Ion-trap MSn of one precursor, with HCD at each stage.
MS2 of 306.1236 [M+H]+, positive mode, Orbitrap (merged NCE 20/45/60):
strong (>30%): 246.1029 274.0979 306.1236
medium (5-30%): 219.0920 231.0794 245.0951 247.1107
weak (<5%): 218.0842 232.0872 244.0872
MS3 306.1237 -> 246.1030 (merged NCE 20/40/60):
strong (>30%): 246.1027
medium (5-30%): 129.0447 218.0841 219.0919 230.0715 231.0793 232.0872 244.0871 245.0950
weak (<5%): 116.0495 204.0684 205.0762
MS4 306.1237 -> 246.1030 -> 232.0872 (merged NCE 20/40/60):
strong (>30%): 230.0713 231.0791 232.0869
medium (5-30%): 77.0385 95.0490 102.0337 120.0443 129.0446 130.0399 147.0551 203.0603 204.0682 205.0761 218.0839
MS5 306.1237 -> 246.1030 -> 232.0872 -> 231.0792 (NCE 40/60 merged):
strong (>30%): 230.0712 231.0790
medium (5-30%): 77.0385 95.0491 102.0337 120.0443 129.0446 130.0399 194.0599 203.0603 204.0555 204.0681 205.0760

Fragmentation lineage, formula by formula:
C18H16N3O2+ -(C2H4O2)-> C16H12N3+ -(CH2)-> C15H10N3+ -(H)-> C15H9N3+
Question: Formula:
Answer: C18H15N3O2
Question: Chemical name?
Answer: methyl 9-methyl-2-phenyl-9H-imidazo[1,2-a]benzimidazole-3-carboxylate
Question: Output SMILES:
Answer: COC(=O)c1c(-c2ccccc2)nc2n(C)c3ccccc3n12
